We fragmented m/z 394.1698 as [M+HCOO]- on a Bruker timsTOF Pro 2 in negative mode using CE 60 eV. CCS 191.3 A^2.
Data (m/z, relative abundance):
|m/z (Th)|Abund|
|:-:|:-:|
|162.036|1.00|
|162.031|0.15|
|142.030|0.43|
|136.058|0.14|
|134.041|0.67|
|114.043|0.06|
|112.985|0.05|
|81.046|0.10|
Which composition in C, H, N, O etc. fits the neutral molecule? C17H21F2N5O. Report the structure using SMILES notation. Cn1cnnc1C1CCN(C(=O)NCc2ccc(C(F)F)cc2)CC1.
